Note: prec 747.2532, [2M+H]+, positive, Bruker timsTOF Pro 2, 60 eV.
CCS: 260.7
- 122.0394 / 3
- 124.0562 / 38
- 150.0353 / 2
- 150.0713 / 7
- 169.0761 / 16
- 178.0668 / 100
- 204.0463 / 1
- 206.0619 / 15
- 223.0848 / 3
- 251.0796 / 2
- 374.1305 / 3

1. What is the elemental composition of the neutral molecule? C22H16FN3O2
2. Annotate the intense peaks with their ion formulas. 178.0668 C10H9FNO+; 169.0761 C11H9N2+; 150.0713 C9H9FN+; 124.0562 C7H7FN+; 122.0394 C7H5FN+
3. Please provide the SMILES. O=C1CC(c2nc(-c3ccc4ccccc4c3)no2)CN1c1ccccc1F
